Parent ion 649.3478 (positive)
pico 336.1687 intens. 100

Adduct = [2M+Na]+
Neutral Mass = 313.1790
Formula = C18H23N3O2
Instrument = Bruker timsTOF Pro 2
Collision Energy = 20/40/60 eV combined
Ccs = 259.9
